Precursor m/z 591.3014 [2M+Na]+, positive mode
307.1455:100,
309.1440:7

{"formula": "C14H24N2O2S", "instrument": "Bruker timsTOF Pro 2", "collision_energy": "20/40/60 eV combined", "ccs": "243.3"}
